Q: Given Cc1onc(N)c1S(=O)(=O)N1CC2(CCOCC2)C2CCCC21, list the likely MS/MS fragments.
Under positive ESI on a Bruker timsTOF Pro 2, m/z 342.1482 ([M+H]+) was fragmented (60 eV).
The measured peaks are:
77.0391 : 155 (C6H5+) | 79.0549 : 207 (C6H7+) | 91.0545 : 305 (C7H7+) | 93.0702 : 170 (C7H9+) | 98.0479 : 1000 (C4H6N2O+)
105.0702 : 200 (C8H9+) | 108.0813 : 170 (C7H10N+) | 122.0972 : 239 (C8H12N+) | 136.1128 : 187 (C9H14N+) | 149.0965 : 134 (C10H13O+)
161.0022 : 281 (C4H5N2O3S+) | 180.1393 : 181 (C11H18NO+)
Ion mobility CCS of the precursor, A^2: 177.7
